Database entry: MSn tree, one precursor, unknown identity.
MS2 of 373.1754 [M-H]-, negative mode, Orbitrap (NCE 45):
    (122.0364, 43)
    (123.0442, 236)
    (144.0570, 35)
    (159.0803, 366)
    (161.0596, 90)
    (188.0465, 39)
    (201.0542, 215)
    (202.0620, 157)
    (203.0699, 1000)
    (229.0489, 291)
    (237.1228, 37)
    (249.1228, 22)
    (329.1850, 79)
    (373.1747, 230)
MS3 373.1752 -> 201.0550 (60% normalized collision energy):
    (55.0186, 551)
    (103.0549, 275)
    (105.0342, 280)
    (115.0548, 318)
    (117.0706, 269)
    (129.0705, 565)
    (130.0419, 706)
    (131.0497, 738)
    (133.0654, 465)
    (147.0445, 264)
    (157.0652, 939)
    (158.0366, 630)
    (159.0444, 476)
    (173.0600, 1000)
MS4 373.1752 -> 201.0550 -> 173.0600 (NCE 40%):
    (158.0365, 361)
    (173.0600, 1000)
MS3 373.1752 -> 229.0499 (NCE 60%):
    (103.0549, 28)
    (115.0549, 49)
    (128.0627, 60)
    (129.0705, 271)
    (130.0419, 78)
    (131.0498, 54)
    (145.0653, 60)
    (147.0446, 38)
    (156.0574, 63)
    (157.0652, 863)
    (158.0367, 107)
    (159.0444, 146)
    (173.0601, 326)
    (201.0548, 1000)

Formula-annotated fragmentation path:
C20H25N2O5- -(C8H16N2O2)-> C12H9O3- -(CO)-> C11H9O2-
C20H25N2O5- -(C7H16N2O)-> C13H9O4-
Q: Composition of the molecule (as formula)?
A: C20H26N2O5
Q: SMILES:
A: Cc1c(CC(=O)NCCCN2CCOCC2)c(=O)oc2c(C)c(O)ccc12
